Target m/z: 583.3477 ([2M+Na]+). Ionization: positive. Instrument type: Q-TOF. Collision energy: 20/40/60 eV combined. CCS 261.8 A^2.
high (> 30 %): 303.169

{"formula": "C15H24N2O3", "precursor_ion": "C30H48N4NaO6+", "fragments": "303.169 C15H24N2NaO3+"}
